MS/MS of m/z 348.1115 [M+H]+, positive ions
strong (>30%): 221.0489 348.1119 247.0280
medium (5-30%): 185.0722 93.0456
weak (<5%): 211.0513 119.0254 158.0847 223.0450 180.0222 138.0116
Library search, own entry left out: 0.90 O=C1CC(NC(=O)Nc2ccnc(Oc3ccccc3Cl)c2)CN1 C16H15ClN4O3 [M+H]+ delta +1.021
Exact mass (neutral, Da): 347.1037
Which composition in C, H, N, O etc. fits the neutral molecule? C17H18ClN3O3
Write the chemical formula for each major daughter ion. 247.0280 C12H8ClN2O2+; 221.0489 C11H10ClN2O+; 93.0456 C5H5N2+
Suggested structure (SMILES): O=C(Nc1ccnc(Oc2ccccc2Cl)c1)NC1CC(CO)C1
MS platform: Bruker timsTOF Pro 2
Energy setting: stepped 20/40/60 eV
CCS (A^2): 186.1
